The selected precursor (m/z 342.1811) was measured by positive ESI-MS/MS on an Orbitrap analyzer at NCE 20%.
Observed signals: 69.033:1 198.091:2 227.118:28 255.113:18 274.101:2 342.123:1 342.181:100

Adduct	[M+H]+
Neutral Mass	341.1739
Formula	C19H23N3O3
Fragments	255.113 C15H15N2O2+; 227.118 C14H15N2O+
Neutral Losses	C4H9NO (morpholine) to 255.113
Rdbe	10
Groups	amide; benzene ring; pyridine; morpholine
Smiles	CCc1nc2ccccc2c(C(=O)NCC(=O)N2CCOCC2)c1C
